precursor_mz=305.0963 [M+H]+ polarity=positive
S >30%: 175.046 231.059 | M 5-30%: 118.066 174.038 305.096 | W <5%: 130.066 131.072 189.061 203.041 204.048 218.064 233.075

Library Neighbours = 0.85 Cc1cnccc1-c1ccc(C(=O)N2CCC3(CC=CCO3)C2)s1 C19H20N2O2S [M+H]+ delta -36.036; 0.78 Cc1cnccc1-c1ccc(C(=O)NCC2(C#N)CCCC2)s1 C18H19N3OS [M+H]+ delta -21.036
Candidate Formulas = C12H17FN2O4S (-0.9 ppm), C15H13F5O (+1.2 ppm), C15H16N2O3S (+2.8 ppm), C8H16F3N4O3P (-7.2 ppm), C9H16ClF3N4O2 (-7.8 ppm); 59 CHNOPSFCl formulas within 10 ppm
Formula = C15H16N2O3S
Name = 3-(hydroxymethyl)-1-[5-(3-methylpyridin-4-yl)thiophene-2-carbonyl]azetidin-3-ol
Smiles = Cc1cnccc1-c1ccc(C(=O)N2CC(O)(CO)C2)s1
Instrument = Bruker timsTOF Pro 2
Collision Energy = 40 eV
Ccs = 179.7
